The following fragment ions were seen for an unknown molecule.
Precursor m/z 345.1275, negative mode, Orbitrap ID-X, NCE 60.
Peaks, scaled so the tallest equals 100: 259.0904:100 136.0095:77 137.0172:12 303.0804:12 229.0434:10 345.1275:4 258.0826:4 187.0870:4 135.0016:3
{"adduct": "[M-H]-", "formula": "C18H22N2O3S", "groups": "ester, amide, nitrile, thiophene", "smiles": "Cc1c(C(=O)OC(C)C)sc(NC(=O)C2CC3CCC2C3)c1C#N"}
